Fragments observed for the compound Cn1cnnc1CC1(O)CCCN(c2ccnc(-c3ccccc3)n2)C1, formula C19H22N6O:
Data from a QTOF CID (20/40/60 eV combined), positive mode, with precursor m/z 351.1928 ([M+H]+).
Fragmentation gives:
Ion m/z,abundance,label
351.1931,44.5,C19H23N6O+
333.1828,2.4,C19H21N6+
254.1299,100.0,C15H16N3O+
250.1345,2.2,C16H16N3+
198.1037,6.2,C12H12N3+
184.0880,7.6,C11H10N3+
155.0617,3.5,C10H7N2+
151.0878,3.3,C8H11N2O+
124.0765,4.7,
CCS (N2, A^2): 187.1
